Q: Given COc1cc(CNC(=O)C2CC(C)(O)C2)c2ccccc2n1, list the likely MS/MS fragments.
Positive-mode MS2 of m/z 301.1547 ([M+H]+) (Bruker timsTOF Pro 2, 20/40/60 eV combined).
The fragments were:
128.0498 12.4 (C9H6N+) | 160.0759 13.2 (C10H10NO+) | 172.0736 24.1 | 187.0868 12.8 (C11H11N2O+) | 243.1131 14.3 (C14H15N2O2+) | 283.1445 17.6 (C17H19N2O2+) | 301.1552 100.0 (C17H21N2O3+)
CCS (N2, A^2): 170.5
